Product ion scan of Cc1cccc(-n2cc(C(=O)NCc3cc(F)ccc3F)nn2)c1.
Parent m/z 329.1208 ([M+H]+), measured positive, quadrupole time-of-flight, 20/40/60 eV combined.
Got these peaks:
91.0546:8 C7H7+
101.0202:8
117.0576:17
127.0358:100 C7H5F2+
130.0654:9
132.0810:34
158.0604:19
Collision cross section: 182.9
